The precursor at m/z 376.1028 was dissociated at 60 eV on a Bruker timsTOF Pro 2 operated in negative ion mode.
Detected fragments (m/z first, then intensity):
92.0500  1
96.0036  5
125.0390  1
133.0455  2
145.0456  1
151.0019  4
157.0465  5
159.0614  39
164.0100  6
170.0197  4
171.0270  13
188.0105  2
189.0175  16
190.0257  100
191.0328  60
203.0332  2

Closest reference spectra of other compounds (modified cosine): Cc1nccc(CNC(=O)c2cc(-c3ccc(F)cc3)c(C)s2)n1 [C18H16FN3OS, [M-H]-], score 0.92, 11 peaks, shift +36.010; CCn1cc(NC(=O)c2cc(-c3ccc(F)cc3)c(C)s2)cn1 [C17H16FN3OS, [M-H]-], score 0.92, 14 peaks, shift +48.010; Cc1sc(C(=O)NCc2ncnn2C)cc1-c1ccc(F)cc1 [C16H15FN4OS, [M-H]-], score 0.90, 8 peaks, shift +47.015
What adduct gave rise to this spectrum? [M-H]-
What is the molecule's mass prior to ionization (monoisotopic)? 377.1097
Elemental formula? C19H20FNO4S
Ion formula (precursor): C19H19FNO4S-
Interpreted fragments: 191.0328 C11H8FS-; 190.0257 C11H7FS-; 189.0175 C11H6FS-; 171.0270 C11H7S-; 96.0036 C5H4S-
Putative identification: 2-{1-[4-(4-fluorophenyl)-5-methylthiophen-2-yl]-N-(oxan-4-yl)formamido}acetic acid
Any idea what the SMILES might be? Cc1sc(C(=O)N(CC(=O)O)C2CCOCC2)cc1-c1ccc(F)cc1
